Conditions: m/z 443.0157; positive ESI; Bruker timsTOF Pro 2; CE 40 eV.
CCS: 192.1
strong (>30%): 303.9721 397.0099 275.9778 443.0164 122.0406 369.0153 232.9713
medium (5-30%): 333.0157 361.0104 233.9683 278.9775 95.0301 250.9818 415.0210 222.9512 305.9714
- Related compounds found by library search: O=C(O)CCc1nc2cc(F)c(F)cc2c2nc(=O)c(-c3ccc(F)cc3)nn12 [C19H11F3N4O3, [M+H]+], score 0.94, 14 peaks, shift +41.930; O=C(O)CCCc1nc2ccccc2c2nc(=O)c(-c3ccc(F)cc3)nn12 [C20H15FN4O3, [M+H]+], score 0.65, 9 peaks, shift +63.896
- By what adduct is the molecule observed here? [M+H]+
- Determine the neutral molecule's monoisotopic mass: 442.0077
- From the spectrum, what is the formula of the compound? C19H12BrFN4O3
- Neutral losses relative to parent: CO (carbon monoxide) to 415.0210; CH2O2 (formic acid (or H2O + CO)) to 397.0099
- Structure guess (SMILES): O=C(O)CCc1nc2ccc(Br)cc2c2nc(=O)c(-c3ccc(F)cc3)nn12
